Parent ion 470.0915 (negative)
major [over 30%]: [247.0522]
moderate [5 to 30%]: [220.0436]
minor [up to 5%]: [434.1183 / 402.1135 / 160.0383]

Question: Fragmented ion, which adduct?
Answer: [M+Cl]-
Question: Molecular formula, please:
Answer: C21H20F3N3O2S
Question: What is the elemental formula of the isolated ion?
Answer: C21H20ClF3N3O2S-
Question: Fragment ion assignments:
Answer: 247.0522 C10H10F3N2S-; 220.0436 C11H10NO2S-
Question: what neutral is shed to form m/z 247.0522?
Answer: C11H10ClNO2
Question: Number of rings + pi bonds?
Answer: 12
Question: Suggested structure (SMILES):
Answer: CCN1C(=O)C(CC(=O)Nc2cccc(C)c2)SC1=Nc1cccc(C(F)(F)F)c1
Question: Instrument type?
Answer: Orbitrap ID-X
Question: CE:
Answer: 15% (normalized)
